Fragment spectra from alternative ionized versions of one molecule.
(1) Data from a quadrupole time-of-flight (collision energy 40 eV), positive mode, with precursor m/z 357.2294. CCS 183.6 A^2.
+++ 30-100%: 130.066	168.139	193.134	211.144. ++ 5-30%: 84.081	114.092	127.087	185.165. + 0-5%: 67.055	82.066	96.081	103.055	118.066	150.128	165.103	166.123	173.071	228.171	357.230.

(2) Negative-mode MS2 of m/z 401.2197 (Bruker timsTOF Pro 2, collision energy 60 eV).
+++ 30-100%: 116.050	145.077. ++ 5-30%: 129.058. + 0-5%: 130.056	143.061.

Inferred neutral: 356.2221 from 357.2294 as [M+H]+; 356.2215 from 401.2197 as [M+HCOO]-
FORMULA: C20H28N4O2
FRAGMENTS: from the [M+H]+ precursor, 211.144 C11H19N2O2+; 193.134 C11H17N2O+; 168.139 C10H18NO+; 130.066 C9H8N+; 127.087 C6H11N2O+
SMILES: O=C(NCc1cc2ccccc2[nH]1)NC1CCN(C2CCCC2O)CC1
